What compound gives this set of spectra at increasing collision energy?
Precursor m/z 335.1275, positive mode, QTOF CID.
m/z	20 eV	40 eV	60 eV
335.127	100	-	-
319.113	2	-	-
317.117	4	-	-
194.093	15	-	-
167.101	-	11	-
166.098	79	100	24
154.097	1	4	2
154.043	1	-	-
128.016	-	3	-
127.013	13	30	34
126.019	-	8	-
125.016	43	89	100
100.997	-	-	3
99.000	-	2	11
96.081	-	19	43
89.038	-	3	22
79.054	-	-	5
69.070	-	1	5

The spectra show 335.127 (C16H20ClN4O2+) as the strongest signal at low energy, with 125.016 (C7H6Cl+) taking its place at high energy.
1. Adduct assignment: [M+H]+
2. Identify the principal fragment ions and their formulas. 194.093 C9H12N3O2+; 166.098 C8H12N3O+; 125.016 C7H6Cl+; 89.038 C7H5+
3. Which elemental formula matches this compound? C16H19ClN4O2
4. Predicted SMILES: O=C(Cn1nc2n(c1=O)CCCCC2)NCc1ccccc1Cl
5. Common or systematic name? N-[(2-chlorophenyl)methyl]-2-{3-oxo-2H,3H,5H,6H,7H,8H,9H-[1,2,4]triazolo[4,3-a]azepin-2-yl}acetamide
